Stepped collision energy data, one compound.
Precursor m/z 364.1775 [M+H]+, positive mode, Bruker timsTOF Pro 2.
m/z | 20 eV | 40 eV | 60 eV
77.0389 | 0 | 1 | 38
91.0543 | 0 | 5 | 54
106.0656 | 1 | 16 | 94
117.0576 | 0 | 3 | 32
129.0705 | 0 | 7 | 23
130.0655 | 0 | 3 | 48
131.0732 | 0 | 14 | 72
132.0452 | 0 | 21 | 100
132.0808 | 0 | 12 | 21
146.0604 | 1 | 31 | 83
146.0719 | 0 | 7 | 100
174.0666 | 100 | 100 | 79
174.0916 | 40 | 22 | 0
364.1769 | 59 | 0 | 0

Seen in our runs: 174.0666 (C9H8N3O+) tops the low-energy scan, 146.0719 (C8H8N3+) tops the high-energy scan.
Fragments	174.0916 C11H12NO+, 174.0666 C9H8N3O+, 146.0719 C8H8N3+, 146.0604 C9H8NO+, 132.0808 C9H10N+, 132.0452 C8H6NO+, 131.0732 C9H9N+, 130.0655 C9H8N+
Formula	C20H21N5O2
Smiles	Cc1nn(C)c2ncc(C(=O)NCc3cccc(NC(=O)C4CC4)c3)cc12
